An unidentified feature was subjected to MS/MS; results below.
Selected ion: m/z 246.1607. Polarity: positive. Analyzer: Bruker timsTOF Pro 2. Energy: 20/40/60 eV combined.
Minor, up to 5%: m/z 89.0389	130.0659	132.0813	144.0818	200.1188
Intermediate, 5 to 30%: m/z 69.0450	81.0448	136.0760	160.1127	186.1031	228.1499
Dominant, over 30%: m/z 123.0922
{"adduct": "[M+H]+", "formula": "C14H19N3O", "groups": "alcohol; aniline nitrogen; benzene ring; pyrazole", "smiles": "CC(CCn1cccn1)Nc1cccc(CO)c1"}
